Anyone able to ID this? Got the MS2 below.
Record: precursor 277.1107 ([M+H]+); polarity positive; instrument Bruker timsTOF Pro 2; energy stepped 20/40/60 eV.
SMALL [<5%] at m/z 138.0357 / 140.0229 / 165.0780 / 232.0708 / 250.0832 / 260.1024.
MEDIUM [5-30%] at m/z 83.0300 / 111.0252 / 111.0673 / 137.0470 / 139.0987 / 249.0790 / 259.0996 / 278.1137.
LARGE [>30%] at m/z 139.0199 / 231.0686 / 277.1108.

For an [M+H]+ ion, the uncharged species has mass 277.1107 - 1.0073 = 276.1034 Da.
Mass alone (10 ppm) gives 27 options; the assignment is C13H13FN4O2, error +4.2 ppm, RDBE 9.
Candidate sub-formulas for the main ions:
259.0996 C13H12FN4O+, loss of water (H2O)
249.0790 C11H10FN4O2+, loss of ethylene (C2H4)
231.0686 C11H8FN4O+, loss of C2H6O
139.0199 C7H4FO2+, loss of C6H10N4
111.0252 C6H4FO+, loss of C7H10N4O
83.0300 C5H4F+, loss of C8H10N4O2
Fragmentation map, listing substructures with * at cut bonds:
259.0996 *c1ccc(C(=O)Nc2n[nH]c(C3CCC3)n2)c(F)c1
139.0199 *C(=O)c1ccc(O)cc1F
111.0252 *c1ccc(O)cc1F
The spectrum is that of N-(5-cyclobutyl-1H-1,2,4-triazol-3-yl)-2-fluoro-4-hydroxybenzamide, C13H13FN4O2, SMILES O=C(Nc1n[nH]c(C2CCC2)n1)c1ccc(O)cc1F.
